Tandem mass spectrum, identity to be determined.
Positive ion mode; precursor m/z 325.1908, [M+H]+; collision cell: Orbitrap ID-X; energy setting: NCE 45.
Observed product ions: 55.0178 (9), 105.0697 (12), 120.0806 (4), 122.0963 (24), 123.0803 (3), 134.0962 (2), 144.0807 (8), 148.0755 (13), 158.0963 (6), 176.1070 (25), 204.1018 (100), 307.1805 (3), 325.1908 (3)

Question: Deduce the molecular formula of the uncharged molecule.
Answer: C20H24N2O2
Question: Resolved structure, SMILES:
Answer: Cc1cc(C)cc(NC(=O)CCC(=O)Nc2cc(C)cc(C)c2)c1
